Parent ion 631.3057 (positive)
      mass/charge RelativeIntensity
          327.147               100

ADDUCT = [2M+Na]+
FORMULA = C20H20N2O
FRAGMENTS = 327.147 C20H20N2NaO+
INSTRUMENT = Bruker timsTOF Pro 2
COLLISION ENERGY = 20 eV
CCS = 239.6
